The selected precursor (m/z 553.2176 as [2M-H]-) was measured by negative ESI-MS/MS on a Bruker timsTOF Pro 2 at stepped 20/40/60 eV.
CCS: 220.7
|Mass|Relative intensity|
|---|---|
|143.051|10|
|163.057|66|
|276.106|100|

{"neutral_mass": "277.1126", "formula": "C12H17F2NO4", "groups": "carboxylic acid, amide, morpholine", "smiles": "O=C(O)C1COCCN1C(=O)C1CCC(F)(F)CC1"}
